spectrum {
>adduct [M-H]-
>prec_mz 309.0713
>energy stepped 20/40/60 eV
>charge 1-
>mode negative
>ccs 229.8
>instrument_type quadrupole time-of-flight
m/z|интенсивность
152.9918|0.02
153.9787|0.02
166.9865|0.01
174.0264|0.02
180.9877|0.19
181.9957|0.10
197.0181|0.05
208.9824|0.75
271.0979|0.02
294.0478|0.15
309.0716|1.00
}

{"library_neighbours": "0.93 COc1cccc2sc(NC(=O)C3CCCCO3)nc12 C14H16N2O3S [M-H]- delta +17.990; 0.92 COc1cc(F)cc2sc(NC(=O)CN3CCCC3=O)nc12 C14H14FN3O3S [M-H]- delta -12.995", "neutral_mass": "310.0787", "candidate_formulas": "C11H20Cl2N4S (0.0 ppm), C14H15FN2O3S (-0.5 ppm), C13H14N2O7 (-4.9 ppm), C14H18ClF3S (+5.1 ppm), C6H14ClF3N6O3 (+5.7 ppm); 65 CHNOPSFCl formulas within 10 ppm", "formula": "C14H15FN2O3S", "smiles": "COc1cc(F)cc2sc(NC(=O)C3CCCCO3)nc12", "name": "N-(6-fluoro-4-methoxy-1,3-benzothiazol-2-yl)oxane-2-carboxamide"}
